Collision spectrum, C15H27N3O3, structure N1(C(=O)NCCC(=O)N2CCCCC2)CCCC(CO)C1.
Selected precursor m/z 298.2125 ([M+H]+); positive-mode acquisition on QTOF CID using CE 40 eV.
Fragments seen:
|ProductMz|RelativeIntensity|
|---|---|
|69.0707|5|
|79.0550|4|
|81.0706|10|
|86.0972|89|
|88.0400|19|
|98.0972|32|
|112.0762|37|
|116.1074|75|
|140.1075|90|
|142.0866|69|
|183.1132|100|
|213.1241|4|
CCS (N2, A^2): 173.9
